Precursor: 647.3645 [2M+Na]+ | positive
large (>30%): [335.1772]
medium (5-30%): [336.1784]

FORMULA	C16H28N2O2S
INSTRUMENT	Bruker timsTOF Pro 2
COLLISION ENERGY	40 eV
CCS	260.0
